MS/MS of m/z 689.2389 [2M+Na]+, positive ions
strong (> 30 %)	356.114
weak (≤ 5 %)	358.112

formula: C17H20ClN3O2
instrument: Bruker timsTOF Pro 2
collision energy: 20/40/60 eV combined
ccs: 252.1
